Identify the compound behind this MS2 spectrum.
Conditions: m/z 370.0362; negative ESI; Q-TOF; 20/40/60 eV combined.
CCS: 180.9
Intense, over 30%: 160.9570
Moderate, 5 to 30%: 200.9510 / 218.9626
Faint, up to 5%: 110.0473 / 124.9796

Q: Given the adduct [M-H]-, what is the neutral mass? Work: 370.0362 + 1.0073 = 371.0435 Da.
154 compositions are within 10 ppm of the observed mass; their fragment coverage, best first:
C10H14FN3O9S 0.0 ppm, 100%
C13H17Cl2F2N3OS -0.7 ppm, 100%
C14H15ClN3O5P -0.8 ppm, 100%
C15H15Cl2N3O4 -1.3 ppm, 100%
C9H16Cl2N7O3P +1.5 ppm, 100%
Coverage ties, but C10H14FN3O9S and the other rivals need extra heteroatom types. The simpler C15H15Cl2N3O4 is right (-1.3 ppm; RDBE 9).
Candidate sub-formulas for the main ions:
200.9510 C8H3Cl2O2-, loss of C7H11N3O2
160.9570 C6H3Cl2O-, loss of C9H11N3O3
124.9796 C6H2ClO-, loss of C9H12ClN3O3
The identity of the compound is Cc1noc(C2COCCN2C(=O)COc2cc(Cl)ccc2Cl)n1, formula C15H15Cl2N3O4.
